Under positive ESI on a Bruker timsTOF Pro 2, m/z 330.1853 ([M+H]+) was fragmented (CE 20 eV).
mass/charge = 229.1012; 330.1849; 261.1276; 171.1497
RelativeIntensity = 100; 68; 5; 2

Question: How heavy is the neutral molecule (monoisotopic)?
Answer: 329.1773
Question: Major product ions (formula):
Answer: 261.1276 C11H21N2O3S+; 229.1012 C10H17N2O2S+
Question: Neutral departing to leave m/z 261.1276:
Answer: C4H7N
Question: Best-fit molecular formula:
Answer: C15H27N3O3S
Question: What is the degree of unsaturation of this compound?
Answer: 4
Question: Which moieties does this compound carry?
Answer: amide; nitrile; sulfonamide; pyrrolidine
Question: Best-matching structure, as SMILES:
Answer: CCN(CC)C(=O)C1CCCN1S(=O)(=O)CC(C)(C)CC#N
